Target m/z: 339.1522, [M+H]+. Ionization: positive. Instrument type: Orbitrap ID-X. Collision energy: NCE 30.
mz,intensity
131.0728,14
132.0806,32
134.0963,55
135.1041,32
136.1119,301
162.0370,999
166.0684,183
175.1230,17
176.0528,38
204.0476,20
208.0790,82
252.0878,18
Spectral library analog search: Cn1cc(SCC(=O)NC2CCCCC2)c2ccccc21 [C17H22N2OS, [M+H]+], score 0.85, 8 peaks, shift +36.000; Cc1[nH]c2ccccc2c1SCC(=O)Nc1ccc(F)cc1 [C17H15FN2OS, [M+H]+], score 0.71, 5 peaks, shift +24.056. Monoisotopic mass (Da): 338.1453. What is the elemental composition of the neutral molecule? C20H22N2OS. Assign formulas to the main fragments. 208.0790 C11H14NOS+, 166.0684 C9H12NS+, 162.0370 C9H8NS+, 136.1119 C9H14N+, 134.0963 C9H12N+. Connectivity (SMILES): Cc1cc(C)c(NC(=O)CSc2cn(C)c3ccccc23)c(C)c1.
